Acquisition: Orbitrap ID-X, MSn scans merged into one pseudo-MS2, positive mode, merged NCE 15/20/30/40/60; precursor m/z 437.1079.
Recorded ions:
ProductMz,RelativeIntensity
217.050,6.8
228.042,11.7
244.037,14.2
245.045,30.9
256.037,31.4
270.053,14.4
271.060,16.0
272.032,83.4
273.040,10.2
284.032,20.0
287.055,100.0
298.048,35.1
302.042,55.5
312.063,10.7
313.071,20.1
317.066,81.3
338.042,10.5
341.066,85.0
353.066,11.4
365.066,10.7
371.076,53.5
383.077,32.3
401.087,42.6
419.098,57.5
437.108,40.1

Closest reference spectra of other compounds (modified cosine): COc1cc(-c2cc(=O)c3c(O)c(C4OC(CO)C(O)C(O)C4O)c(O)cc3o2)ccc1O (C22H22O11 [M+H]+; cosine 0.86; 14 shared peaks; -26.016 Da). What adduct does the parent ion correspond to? [M+H]+. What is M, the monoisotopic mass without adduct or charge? 436.1006. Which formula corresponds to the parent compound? C20H20O11. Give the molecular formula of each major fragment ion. 341.066 C18H13O7+, 287.055 C15H11O6+, 272.032 C14H8O6+. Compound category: Benzopyrans / 1-benzopyrans. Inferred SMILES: c12ccc(O)c(OC)c1oc1cc(O)c(C3OC(CO)C(O)C(O)C3O)c(O)c1c2=O. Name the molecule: Irisxanthone.
